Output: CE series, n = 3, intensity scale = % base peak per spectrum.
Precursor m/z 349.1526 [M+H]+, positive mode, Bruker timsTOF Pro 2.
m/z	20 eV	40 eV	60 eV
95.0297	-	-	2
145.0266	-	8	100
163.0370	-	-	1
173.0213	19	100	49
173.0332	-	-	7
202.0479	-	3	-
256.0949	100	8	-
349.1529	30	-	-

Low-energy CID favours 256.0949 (C13H13F3NO+), whereas high-energy CID favours 145.0266 (C7H4F3+).
- Neutral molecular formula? C19H19F3N2O
- 2D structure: O=C(c1ccc(C(F)(F)F)cc1)N1CCCC(Nc2ccccc2)C1
